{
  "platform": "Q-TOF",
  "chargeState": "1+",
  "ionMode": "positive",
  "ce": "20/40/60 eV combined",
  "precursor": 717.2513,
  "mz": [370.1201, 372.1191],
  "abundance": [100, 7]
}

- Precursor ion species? [2M+Na]+
- Anyone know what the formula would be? C17H21N3O3S
